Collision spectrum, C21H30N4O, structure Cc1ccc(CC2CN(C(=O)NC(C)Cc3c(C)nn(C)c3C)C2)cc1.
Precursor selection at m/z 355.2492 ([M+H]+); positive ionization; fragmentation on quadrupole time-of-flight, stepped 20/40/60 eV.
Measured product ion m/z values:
151.1236 100 C9H15N2+
355.2502 61 C21H31N4O+
145.1018 38 C11H13+
194.1295 18 C10H16N3O+
105.0703 18 C8H9+
123.0922 16 C7H11N2+
162.1282 14 C11H16N+
130.0781 12 C10H10+
